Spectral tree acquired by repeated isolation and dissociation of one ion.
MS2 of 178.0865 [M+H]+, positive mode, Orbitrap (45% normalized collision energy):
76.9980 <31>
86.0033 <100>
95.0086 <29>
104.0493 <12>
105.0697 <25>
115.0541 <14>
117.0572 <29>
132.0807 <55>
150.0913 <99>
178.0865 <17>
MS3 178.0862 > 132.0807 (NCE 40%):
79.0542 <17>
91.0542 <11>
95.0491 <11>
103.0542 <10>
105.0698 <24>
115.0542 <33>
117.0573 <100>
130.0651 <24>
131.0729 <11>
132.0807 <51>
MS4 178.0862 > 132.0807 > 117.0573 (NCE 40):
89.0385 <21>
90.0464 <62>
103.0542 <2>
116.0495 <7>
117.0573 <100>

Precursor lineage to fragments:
C10H12NO2+ -(CH2O2)-> C9H10N+ -(CH3)-> C8H7N+
1. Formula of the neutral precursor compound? C10H11NO2
2. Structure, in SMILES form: O=C(O)c1ccc2c(n1)CCCC2
